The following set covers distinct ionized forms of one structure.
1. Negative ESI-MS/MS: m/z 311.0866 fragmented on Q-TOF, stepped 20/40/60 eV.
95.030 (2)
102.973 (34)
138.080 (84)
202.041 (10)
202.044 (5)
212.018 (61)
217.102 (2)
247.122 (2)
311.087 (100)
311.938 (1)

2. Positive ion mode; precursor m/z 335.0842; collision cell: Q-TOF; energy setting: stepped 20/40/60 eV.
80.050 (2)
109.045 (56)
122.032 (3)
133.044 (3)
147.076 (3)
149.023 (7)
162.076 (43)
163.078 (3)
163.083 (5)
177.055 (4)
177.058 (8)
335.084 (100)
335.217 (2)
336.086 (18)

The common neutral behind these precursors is 312.0939 from 311.0866 as [M-H]-; 312.0950 from 335.0842 as [M+Na]+.
FORMULA	C14H17FN2O3S
FRAGMENTS	from the [M+Na]+ precursor, 163.083 C7H12N2NaO+, 109.045 C7H6F+
SMILES	CC(C)(C)c1nnc(CS(=O)(=O)Cc2ccc(F)cc2)o1
